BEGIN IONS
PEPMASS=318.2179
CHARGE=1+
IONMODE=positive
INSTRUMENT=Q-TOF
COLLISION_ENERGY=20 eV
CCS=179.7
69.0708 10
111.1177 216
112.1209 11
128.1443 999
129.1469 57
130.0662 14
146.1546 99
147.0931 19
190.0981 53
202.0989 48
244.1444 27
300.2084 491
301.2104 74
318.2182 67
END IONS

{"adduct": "[M+H]+", "neutral_mass": "317.2103", "precursor_ion": "C18H28N3O2+", "fragments": "300.2084 C18H26N3O+; 190.0981 C10H12N3O+; 146.1546 C8H20NO+; 128.1443 C8H18N+; 111.1177 C8H15+", "neutral_losses": "H2O (water) to 300.2084", "formula": "C18H27N3O2", "rdbe": "7", "groups": "alcohol, nitrile, urea, benzene ring", "smiles": "CC(NC(=O)NCC(C)(C)C(O)C(C)C)c1cccc(C#N)c1"}
